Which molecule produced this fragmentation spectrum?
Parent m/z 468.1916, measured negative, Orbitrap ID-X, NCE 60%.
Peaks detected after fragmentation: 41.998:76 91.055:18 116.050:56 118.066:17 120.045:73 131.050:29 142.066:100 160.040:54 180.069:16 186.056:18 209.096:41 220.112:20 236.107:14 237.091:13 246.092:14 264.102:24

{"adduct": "[M-H]-", "formula": "C28H27N3O4", "smiles": "C(c1ccccc1)C(NC(=O)C(Cc1c[nH]c2ccccc12)NC(=O)c1ccccc1)C(=O)OC"}
